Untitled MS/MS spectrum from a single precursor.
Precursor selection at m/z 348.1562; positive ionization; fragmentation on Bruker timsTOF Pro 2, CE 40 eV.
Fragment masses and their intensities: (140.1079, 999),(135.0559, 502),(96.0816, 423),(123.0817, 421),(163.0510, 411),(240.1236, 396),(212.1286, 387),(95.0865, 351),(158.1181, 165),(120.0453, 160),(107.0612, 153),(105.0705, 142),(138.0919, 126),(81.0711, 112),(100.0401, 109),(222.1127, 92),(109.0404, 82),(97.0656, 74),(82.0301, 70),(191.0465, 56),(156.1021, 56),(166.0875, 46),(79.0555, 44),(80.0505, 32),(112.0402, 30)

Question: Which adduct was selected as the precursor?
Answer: [M+H]+
Question: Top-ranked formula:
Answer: C17H21N3O5
Question: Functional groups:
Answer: carboxylic acid, amide, piperidine, furan
Question: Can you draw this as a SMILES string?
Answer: O=C(O)CCC1CCCN(C(=O)CCc2nc(-c3ccoc3)no2)C1
Question: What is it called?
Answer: 3-(1-{3-[3-(furan-3-yl)-1,2,4-oxadiazol-5-yl]propanoyl}piperidin-3-yl)propanoic acid
